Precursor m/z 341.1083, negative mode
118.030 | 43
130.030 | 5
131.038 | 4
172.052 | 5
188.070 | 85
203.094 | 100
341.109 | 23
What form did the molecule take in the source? [M-H]-
Neutral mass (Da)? 342.1150
MolecularFormula: C17H18N4O2S
Identify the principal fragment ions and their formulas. 203.094 C10H11N4O-; 172.052 C9H6N3O-
RDBE: 11
Candidate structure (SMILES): COc1ccc(-c2nc(CNC(=O)Cc3ccc(C)s3)n[nH]2)cc1
MS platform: Bruker timsTOF Pro 2
Energy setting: 20/40/60 eV combined
CCS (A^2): 192.9
